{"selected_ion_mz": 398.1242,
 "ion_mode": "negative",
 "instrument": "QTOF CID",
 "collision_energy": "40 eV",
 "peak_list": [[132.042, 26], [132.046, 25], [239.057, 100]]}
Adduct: [M-H]-
Formula: C20H16F3N5O
Smiles: c1cccc2c1CC(=O)N2CCNc1cc(C(F)(F)F)nc(-c2ccncc2)n1
